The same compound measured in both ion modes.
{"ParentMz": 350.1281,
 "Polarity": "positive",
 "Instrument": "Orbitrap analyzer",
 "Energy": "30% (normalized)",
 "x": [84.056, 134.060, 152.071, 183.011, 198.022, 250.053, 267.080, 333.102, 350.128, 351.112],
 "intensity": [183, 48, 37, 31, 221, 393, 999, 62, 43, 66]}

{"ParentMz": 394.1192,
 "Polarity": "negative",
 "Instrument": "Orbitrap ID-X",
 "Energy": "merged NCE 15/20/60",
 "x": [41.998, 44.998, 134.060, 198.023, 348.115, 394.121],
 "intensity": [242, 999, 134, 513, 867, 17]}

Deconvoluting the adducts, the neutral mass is 349.1208 from 350.1281 as [M+H]+, 349.1210 from 394.1192 as [M+HCOO]-.
formula: C15H19N5O3S
fragments: from the [M+HCOO]- precursor, 198.023 C8H8NO3S-; 134.060 C8H8NO-; 41.998 CNO-
name: 2-methyl-5-{[2-(4-methyl-4H-1,2,4-triazol-3-yl)pyrrolidin-1-yl]sulfonyl}benzamide
smiles: Cc1ccc(S(=O)(=O)N2CCCC2c2nncn2C)cc1C(N)=O
